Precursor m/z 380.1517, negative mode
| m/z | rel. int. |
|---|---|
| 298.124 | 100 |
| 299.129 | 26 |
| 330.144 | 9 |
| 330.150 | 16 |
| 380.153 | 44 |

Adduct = [M+HCOO]-
Neutral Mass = 335.1533
Candidate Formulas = C18H22FNO4 (+0.6 ppm), C19H18FN5 (-3.4 ppm), C8H24Cl2FN9 (+5.7 ppm), C13H25N3O5S (+6.0 ppm), C18H23ClFN3 (-8.8 ppm); 40 CHNOPSFCl formulas within 10 ppm
Formula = C18H22FNO4
Smiles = CC1CCN(C(=O)C2=CC(O)C(O)C(O)C2)C1c1cccc(F)c1
Instrument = Bruker timsTOF Pro 2
Collision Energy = 20 eV
Ccs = 183.1
